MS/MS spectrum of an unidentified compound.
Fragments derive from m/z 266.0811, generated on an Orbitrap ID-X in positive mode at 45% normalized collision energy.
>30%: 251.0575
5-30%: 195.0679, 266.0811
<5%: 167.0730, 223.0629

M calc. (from [M+H]+): 266.0811 - 1.0073 = 265.0738 Da
Candidates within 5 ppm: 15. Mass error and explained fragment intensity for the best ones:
C16H11NO3 -0.3 ppm, 100%
C8H12F5NO3 +0.3 ppm, 86%
C7H13FN5O3P -0.7 ppm, 100%
Parsimony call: C16H11NO3 (-0.3 ppm, RDBE 12) beats C7H13FN5O3P, which covers the fragments equally but needs more heteroatom kinds.
Fragment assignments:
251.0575 C15H9NO3+, loss of a methyl radical (CH3)
223.0629 C14H9NO2+, loss of C2H3O
195.0679 C13H9NO+, loss of C3H3O2
Proposed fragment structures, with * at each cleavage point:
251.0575 *Oc1cc2c3c(cc4ccccc4c3c1O)NC2=O
Identity: Piperolactam A, C16H11NO3, structure COc1cc2c3c(cc4ccccc4c3c1O)NC2=O.
Any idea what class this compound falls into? Alkaloids and derivatives / Aristolactams
